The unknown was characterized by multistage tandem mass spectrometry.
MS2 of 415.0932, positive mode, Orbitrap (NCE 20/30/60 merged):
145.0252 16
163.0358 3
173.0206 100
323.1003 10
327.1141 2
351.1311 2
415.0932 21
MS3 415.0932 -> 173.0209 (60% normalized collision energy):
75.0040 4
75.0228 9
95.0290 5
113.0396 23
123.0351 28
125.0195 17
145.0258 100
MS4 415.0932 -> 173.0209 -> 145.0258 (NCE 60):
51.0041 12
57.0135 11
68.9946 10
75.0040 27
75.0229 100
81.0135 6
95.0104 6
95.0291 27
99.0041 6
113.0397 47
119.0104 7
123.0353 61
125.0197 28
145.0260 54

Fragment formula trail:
C18H18F3N2O4S+ -(C10H14N2O3S)-> C8H4F3O+ -(CO)-> C7H4F3+
State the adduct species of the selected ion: [M+H]+
Candidate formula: C18H17F3N2O4S
Inferred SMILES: COc1ccc(N2CCCS2(=O)=O)cc1NC(=O)c1cccc(C(F)(F)F)c1
